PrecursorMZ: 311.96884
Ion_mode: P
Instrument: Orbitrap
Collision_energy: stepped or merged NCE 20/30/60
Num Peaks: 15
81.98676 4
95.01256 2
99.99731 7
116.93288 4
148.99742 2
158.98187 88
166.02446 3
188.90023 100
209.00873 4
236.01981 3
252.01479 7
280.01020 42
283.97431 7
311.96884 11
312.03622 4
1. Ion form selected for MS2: [M+H-H2O]+
2. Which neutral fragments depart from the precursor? CO (carbon monoxide) to 283.97431
3. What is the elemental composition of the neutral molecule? C12H12BrNO3S
4. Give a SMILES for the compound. CC(O)(CNC(=O)c1cc(Br)cs1)c1ccco1
